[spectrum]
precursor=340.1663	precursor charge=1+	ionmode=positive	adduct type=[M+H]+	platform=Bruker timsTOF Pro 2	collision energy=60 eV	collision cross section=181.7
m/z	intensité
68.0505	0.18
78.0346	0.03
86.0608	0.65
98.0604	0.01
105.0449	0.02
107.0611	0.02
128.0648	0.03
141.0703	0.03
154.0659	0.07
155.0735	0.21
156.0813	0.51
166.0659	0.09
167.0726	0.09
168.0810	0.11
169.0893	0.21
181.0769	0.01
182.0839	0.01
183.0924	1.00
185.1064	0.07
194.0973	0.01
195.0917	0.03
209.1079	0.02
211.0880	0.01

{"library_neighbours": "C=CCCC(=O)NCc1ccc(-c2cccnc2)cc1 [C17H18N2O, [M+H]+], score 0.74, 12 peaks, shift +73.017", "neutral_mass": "339.1583", "formula": "C19H21N3O3", "precursor_ion": "C19H22N3O3+", "name": "(2R,4S)-1-acetyl-4-hydroxy-N-[(2-phenylpyridin-4-yl)methyl]pyrrolidine-2-carboxamide", "smiles": "CC(=O)N1CC(O)CC1C(=O)NCc1ccnc(-c2ccccc2)c1"}
